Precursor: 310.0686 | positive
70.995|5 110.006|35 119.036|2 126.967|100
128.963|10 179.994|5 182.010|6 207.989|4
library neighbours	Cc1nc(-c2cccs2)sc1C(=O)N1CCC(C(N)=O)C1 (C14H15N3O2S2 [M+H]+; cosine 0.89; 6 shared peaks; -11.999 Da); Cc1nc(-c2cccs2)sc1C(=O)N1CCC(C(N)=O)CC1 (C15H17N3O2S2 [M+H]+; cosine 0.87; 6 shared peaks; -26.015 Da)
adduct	[M+H]+
neutral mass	309.0606
formula	C13H15N3O2S2
precursor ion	C13H16N3O2S2+
fragments	182.010 C8H8NS2+; 179.994 C8H6NS2+; 110.006 C5H4NS+
groups	amide; thiophene; thiazole
smiles	Cc1nc(-c2ccsc2)sc1C(=O)NC(C)(C)C(N)=O
instrument	Bruker timsTOF Pro 2
collision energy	60 eV
ccs	173.4
